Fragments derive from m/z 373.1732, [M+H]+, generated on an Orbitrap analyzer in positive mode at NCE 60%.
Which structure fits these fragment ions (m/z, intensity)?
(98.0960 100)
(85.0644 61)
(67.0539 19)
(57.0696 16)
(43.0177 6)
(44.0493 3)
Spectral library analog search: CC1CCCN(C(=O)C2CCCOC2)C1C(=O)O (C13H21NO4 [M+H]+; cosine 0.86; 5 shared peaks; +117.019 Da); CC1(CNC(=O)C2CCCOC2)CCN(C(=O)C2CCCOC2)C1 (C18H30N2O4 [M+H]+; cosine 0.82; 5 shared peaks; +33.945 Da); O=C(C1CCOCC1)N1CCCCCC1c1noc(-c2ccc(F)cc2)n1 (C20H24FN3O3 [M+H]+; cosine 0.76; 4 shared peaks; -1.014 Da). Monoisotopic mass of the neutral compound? 372.1661. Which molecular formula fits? C18H23F3N2O3. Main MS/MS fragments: 98.0960 C6H12N+, 85.0644 C5H9O+, 67.0539 C5H7+, 57.0696 C4H9+, 43.0177 C2H3O+. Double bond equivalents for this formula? 7. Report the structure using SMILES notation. O=C(C1CCCCO1)N1CCC(COc2cccc(C(F)(F)F)n2)CC1.
